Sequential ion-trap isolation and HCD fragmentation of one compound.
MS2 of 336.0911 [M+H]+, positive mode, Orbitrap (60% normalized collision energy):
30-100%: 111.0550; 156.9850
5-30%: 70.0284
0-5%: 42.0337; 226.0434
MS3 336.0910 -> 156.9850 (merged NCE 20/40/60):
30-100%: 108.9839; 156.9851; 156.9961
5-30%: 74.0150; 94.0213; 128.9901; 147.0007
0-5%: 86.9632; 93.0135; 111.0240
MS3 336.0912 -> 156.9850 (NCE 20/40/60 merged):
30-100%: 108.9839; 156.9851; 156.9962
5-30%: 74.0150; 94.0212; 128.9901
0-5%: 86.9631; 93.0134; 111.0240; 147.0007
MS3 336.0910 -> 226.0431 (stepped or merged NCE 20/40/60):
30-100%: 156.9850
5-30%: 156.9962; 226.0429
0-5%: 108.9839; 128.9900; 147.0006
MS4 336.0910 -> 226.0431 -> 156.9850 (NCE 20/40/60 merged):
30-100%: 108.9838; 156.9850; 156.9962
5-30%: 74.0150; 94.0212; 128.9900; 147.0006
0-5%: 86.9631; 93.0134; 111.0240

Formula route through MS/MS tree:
C16H16ClFN3O2+ -(C9H13N3O)-> C7H3ClFO+
C16H16ClFN3O2+ -(C9H13N3O)-> C7H3ClFO+
C16H16ClFN3O2+ -(C5H6N2O)-> C11H10ClFNO+ -(C4H7N)-> C7H3ClFO+
What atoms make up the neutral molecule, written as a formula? C16H15ClFN3O2. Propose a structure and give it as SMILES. Cc1nccc(OC2CCN(C(=O)c3c(F)cccc3Cl)C2)n1.
